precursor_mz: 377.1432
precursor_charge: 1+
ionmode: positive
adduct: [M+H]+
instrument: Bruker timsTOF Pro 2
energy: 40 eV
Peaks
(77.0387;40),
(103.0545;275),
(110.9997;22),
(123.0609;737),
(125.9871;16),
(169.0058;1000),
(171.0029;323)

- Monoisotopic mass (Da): 376.1354
- Possible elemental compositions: C10H25FN6O4S2 (-0.9 ppm), C20H22ClFN2O2 (+1.4 ppm), C15H31Cl2O4P (+5.9 ppm); 115 CHNOPSFCl formulas within 10 ppm
- Write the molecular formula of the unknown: C20H22ClFN2O2
- Assigned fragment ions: 169.0058 C8H6ClO2+, 123.0609 C8H8F+, 103.0545 C8H7+
- Which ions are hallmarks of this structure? 77.0387 = phenyl
- Degrees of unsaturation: 10
- Best-matching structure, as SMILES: COc1ccc(Cl)cc1C(=O)N1CCN(C(C)c2cccc(F)c2)CC1
